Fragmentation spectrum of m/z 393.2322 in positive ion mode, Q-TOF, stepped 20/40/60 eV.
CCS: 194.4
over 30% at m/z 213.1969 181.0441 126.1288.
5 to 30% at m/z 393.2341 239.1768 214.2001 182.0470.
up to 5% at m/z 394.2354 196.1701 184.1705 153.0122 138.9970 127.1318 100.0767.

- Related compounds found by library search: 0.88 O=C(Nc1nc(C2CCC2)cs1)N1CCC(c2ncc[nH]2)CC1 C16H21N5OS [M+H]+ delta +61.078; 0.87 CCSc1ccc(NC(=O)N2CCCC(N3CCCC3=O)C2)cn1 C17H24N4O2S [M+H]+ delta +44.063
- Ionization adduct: [M+H]+
- Mass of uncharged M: 392.2246
- Candidate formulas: C18H26F2N8 (+0.2 ppm), C20H32N4O2S (+0.8 ppm), C17H30F6N2O (-3.3 ppm), C17H28N8O3 (-9.0 ppm), C15H29F5N4O2 (+9.8 ppm); 56 CHNOPSFCl formulas within 10 ppm
- Provide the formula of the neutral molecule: C20H32N4O2S
- Exercise: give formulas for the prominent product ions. 239.1768 C13H23N2O2+; 213.1969 C12H25N2O+; 181.0441 C8H9N2OS+; 153.0122 C6H5N2OS+; 126.1288 C8H16N+
- What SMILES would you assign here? O=C(Nc1nc2c(s1)CCCC2)N1CCC(CCCN2CCOCC2)CC1
- Assigned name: 4-[3-(morpholin-4-yl)propyl]-N-(4,5,6,7-tetrahydro-1,3-benzothiazol-2-yl)piperidine-1-carboxamide
